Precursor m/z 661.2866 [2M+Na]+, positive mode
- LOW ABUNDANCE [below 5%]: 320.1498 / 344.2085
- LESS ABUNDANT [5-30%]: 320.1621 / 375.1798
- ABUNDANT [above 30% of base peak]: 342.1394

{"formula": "C17H19F2N3O", "precursor_ion": "C34H38F4N6NaO2+", "fragments": "342.1394 C17H19F2N3NaO+", "instrument": "Bruker timsTOF Pro 2", "collision_energy": "40 eV", "ccs": "241.7"}
